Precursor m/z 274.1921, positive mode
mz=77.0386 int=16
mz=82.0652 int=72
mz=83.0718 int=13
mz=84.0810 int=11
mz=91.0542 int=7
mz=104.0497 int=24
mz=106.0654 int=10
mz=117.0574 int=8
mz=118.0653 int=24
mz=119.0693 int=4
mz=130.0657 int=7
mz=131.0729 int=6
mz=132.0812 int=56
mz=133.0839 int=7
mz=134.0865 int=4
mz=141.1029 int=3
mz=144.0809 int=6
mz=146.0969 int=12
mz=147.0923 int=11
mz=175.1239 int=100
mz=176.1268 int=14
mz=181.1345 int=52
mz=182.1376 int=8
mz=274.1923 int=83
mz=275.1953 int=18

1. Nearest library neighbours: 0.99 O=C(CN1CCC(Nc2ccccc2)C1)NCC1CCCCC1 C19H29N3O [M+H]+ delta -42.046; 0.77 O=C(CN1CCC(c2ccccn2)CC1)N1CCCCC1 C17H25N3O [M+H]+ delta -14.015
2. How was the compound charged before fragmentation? [M+H]+
3. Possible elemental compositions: C13H24FN3O2 (-1.6 ppm), C16H23N3O (+2.6 ppm), C9H20FN9 (+8.2 ppm); 7 CHNOPSFCl formulas within 10 ppm
4. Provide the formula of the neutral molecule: C16H23N3O
5. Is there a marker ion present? 77.0386 = phenyl
6. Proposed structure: O=C(CN1CCC(Nc2ccccc2)C1)NCC1CC1
7. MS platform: Bruker timsTOF Pro 2
8. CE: 20/40/60 eV combined
9. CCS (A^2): 170.1
